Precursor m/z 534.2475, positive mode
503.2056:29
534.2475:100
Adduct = [M+H]+
Neutral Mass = 533.2402
Candidate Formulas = C30H30F3N5O (0.0 ppm), C23H36FN3O10 (+3.3 ppm), C22H37ClF5N5S (+4.5 ppm); 137 CHNOPSFCl formulas within 5 ppm
Formula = C30H30F3N5O
Fragments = 503.2056 C29H26F3N4O+
Groups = amide, secondary amine, aniline nitrogen, benzene ring, piperazine, pyrazole, trifluoromethyl
Smiles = CNC(=O)CCc1cc(-c2ccc(-c3ccc(C(F)(F)F)cc3)cc2)nn1-c1ccc(N2CCNCC2)cc1
Name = ILK-IN-2
Instrument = Orbitrap ID-X
Collision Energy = NCE 20%
